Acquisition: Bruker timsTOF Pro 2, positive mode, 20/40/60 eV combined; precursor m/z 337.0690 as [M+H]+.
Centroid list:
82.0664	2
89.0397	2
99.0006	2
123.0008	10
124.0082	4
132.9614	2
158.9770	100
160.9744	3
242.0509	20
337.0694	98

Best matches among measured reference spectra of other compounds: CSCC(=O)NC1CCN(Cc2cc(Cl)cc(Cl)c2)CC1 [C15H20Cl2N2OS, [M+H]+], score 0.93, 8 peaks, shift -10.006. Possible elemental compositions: C10H19F2O6PS (+2.7 ppm), C14H16Cl2F2N2O (+2.8 ppm), C9H10F2N6O6 (-3.8 ppm), C14H18ClFO4S (+5.6 ppm), C10H17ClN6OS2 (+7.0 ppm); 115 CHNOPSFCl formulas within 10 ppm. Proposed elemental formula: C14H16Cl2F2N2O. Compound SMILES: O=C(NC1CCN(Cc2cc(Cl)cc(Cl)c2)CC1)C(F)F.
